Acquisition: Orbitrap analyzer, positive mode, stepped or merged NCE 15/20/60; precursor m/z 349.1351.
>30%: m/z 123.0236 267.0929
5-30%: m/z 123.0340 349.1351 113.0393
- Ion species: [M+H]+
- Molecular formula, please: C21H17FN2O2
- Please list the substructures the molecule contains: amide; benzene ring; furan; aryl fluoride
- What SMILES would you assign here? Cc1ccc(C2CC(c3ccccc3)=NN2C(=O)c2ccc(F)cc2)o1
